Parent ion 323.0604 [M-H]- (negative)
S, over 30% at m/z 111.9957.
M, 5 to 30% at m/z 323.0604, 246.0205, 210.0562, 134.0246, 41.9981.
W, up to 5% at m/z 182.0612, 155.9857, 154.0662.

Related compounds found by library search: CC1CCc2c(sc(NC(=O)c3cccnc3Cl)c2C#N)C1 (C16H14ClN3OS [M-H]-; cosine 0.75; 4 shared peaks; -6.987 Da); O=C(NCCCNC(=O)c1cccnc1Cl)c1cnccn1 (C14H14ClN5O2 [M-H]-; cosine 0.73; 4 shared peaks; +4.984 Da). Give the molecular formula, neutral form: C18H13ClN2O2. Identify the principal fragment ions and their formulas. 210.0562 C13H8NO2-; 111.9957 C5H3ClN-; 41.9981 CNO-. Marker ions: 41.9981 = cyanate. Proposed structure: c1c(C(=O)Nc2ccc(Oc3ccccc3)cc2)ccnc1Cl. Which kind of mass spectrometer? Orbitrap ID-X. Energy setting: 45% (normalized).
